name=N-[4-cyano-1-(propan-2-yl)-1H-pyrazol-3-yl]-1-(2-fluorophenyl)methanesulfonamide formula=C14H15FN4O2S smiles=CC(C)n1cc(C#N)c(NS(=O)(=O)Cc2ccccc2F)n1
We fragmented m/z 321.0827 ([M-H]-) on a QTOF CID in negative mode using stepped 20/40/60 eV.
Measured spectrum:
90.0091   142 = C4N3-; 91.0170   37; 106.0280   108; 106.0405   116; 133.0521   480 = C6H5N4-; 148.0752   191; 212.0370   318 = C7H8N4O2S-; 321.0826   1000 = C14H14FN4O2S-
CCS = 174.1
